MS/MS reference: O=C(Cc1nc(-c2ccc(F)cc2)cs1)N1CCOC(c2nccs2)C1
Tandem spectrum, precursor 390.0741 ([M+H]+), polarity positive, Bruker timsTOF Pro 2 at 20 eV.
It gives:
| m/z | rel. int. |
|---|---|
| 100.022 | 22 |
| 171.059 | 900 |
| 220.023 | 999 |
| 263.066 | 23 |
| 390.074 | 381 |
Ion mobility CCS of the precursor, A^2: 187.5
